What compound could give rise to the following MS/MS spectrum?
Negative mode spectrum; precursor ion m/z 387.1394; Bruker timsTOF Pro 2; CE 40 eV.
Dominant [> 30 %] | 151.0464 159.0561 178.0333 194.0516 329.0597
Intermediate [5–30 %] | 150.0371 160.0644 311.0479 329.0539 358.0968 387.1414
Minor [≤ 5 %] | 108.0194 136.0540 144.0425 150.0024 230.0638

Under [M-H]-, neutral M equals 387.1394 + 1.0073 = 388.1467 Da.
125 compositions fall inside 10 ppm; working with C20H24N2O4S (+2.6 ppm; RDBE 10).
Annotated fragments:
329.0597 C16H13N2O4S-, loss of C4H10
178.0333 C9H8NOS-, loss of C11H15NO3
151.0464 C8H9NS-, loss of C12H14NO4
150.0371 C8H8NS-, loss of C12H15NO4
150.0024 C7H4NOS-, loss of C13H19NO3
136.0540 C8H8O2-, loss of C12H15N2O2S
Fragments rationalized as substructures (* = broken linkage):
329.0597 *Oc1ccc(C(=O)Nc2sc3c(c2C(N)=O)CCCC3)cc1O*
178.0333 *c1sc2c(c1C(N)=O)CCCC2
151.0464 *Nc1sc2c(c1*)CCCC2
150.0371 *Nc1sc2c(c1*)CCCC2
The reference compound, CCOc1ccc(C(=O)Nc2sc3c(c2C(N)=O)CCCC3)cc1OCC, has the formula C20H24N2O4S.
